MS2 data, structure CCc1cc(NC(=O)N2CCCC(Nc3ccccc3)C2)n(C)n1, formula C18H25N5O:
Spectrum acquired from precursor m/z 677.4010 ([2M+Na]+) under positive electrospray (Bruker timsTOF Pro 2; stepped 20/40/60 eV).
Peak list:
    174.0636: 3% "C7H9N3NaO+"
    199.1203: 9% "C11H16N2Na+"
    207.1137: 5%
    350.1963: 100% "C18H25N5NaO+"
